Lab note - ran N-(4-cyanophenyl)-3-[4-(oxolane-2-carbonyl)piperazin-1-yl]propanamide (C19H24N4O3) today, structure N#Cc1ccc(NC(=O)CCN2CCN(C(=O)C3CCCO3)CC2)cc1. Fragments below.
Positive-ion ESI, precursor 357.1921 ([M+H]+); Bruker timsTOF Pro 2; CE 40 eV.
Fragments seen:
```
* [197.129, 100] <C10H17N2O2+>
* [99.093, 49] <C5H11N2+>
* [71.050, 23] <C4H7O+>
* [169.134, 14] <C9H17N2O+>
* [142.087, 8] <C7H12NO2+>
* [98.085, 6] <C5H10N2+>
* [154.086, 4] <C8H12NO2+>
* [168.103, 2] <C9H14NO2+>
```
